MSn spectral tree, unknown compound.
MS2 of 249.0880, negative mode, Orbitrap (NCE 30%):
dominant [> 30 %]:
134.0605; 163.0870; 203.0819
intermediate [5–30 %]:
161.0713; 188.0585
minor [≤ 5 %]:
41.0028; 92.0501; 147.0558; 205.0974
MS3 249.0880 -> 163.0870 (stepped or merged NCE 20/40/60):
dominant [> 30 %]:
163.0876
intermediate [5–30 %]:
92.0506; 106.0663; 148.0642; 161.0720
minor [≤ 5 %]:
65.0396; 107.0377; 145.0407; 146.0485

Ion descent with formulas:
C12H13N2O4- -(C3H2O3)-> C9H11N2O-
Q: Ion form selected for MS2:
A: [M-H]-
Q: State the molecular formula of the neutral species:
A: C12H14N2O4
Q: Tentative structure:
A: CN(CC(=O)O)C(=O)c1ccc(NC(C)=O)cc1
